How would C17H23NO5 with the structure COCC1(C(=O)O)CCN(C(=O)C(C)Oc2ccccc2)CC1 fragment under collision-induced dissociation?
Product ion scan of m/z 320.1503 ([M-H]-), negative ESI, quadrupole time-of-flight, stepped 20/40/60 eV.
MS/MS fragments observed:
Large, above 30% of base peak: 320.1504 [C17H22NO5-] 119.0505 [C8H7O-] 93.0351 [C6H5O-] 147.0453 [C9H7O2-] 164.0717 [C9H10NO2-]. Medium, 5-30%: 172.1135 [C12H14N-] 92.0511 [C6H6N-] 96.0822 [C6H10N-]. Small, below 5%: 244.1334 [C15H18NO2-].
